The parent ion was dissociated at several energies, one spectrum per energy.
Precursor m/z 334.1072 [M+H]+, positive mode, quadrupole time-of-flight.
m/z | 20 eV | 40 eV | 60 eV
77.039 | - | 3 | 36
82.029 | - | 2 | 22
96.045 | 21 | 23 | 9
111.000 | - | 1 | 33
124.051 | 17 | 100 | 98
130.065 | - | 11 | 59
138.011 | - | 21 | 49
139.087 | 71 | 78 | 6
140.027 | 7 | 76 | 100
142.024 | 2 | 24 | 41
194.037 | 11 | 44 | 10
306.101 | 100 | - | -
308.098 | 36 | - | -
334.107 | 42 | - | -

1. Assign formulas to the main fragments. 194.037 C10H9ClNO+; 140.027 C7H7ClN+; 138.011 C7H5ClN+; 130.065 C9H8N+; 124.051 C5H6N3O+; 111.000 C6H4Cl+; 96.045 C5H6NO+; 82.029 C4H4NO+
2. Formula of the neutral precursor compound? C15H16ClN5O2
3. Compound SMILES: Cn1nncc1CC(=O)NC1CCN(c2ccccc2Cl)C1=O
